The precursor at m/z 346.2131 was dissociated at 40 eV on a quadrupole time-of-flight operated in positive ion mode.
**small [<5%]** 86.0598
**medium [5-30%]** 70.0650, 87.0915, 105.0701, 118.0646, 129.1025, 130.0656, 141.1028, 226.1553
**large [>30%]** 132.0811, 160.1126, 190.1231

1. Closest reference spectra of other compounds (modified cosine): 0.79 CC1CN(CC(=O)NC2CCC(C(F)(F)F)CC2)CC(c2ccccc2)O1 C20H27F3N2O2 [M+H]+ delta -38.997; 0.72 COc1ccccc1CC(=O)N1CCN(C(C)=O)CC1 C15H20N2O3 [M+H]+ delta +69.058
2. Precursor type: [M+H]+
3. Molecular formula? C19H27N3O3
4. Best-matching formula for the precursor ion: C19H28N3O3+
5. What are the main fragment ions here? 226.1553 C11H20N3O2+; 190.1231 C12H16NO+; 160.1126 C11H14N+; 132.0811 C9H10N+; 129.1025 C6H13N2O+; 105.0701 C8H9+; 87.0915 C4H11N2+; 70.0650 C4H8N+
6. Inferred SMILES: CC(=O)N1CCN(C(=O)CN2CC(c3ccccc3)OCC2C)CC1
7. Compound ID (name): 1-(4-acetylpiperazin-1-yl)-2-(5-methyl-2-phenylmorpholin-4-yl)ethan-1-one
